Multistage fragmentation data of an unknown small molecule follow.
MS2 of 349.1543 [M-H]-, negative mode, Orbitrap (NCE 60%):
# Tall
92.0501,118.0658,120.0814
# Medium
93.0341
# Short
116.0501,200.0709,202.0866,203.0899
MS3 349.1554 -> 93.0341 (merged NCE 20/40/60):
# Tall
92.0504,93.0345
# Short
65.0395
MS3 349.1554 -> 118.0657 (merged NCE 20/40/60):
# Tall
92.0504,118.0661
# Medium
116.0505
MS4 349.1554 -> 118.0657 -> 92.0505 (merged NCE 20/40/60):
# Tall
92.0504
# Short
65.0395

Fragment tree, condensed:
C21H21N2O3- -(C13H13NO3)-> C8H8N- -(C2H2)-> C6H6N-
1. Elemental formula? C21H22N2O3
2. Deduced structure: CCc1cccc2c1c(O)c(C(=O)N(CC)c1ccccc1)c(=O)n2C
3. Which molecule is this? Paquinimod
